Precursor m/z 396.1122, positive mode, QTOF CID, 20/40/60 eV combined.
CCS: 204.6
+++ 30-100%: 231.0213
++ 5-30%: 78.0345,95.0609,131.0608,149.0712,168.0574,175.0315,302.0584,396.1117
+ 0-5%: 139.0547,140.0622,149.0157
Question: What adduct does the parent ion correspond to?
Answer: [M+H]+
Question: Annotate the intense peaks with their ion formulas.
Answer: 231.0213 C13H8ClO2+; 149.0712 C8H9N2O+; 95.0609 C5H7N2+
Question: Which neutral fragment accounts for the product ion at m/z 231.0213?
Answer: C8H11N3O
Question: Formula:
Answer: C21H18ClN3O3
Question: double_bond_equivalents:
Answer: 14
Question: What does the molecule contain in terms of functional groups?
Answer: amide; benzene ring; pyridine; aryl chloride
Question: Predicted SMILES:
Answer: c1ccnc(NC(=O)CCNC(=O)c2ccc(Oc3cccc(Cl)c3)cc2)c1
